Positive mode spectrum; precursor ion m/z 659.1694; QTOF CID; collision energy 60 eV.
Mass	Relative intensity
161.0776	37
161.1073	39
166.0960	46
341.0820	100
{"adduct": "[2M+Na]+", "formula": "C13H14N6O2S", "smiles": "O=S(=O)(NC1CCCn2ncnc21)c1c[nH]c2ncccc12"}
